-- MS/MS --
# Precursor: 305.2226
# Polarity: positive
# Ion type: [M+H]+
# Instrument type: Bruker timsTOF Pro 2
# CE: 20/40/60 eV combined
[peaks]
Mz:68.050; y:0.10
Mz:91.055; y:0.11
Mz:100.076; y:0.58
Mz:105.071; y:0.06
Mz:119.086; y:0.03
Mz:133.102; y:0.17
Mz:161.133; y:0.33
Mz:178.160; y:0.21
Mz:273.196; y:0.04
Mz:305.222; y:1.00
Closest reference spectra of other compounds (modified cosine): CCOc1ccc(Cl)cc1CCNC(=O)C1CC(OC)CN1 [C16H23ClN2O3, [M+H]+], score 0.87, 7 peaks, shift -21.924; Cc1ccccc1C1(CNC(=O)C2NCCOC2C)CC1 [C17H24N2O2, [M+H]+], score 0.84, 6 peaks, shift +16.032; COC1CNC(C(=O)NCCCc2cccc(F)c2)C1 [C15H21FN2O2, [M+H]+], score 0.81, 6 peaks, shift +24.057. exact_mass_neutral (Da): 304.2151. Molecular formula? C18H28N2O2. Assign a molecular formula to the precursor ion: C18H29N2O2+. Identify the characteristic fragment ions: 91.055 = benzyl/tropylium. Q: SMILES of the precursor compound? COC1CNC(C(=O)NC(C)Cc2ccc(C(C)C)cc2)C1.
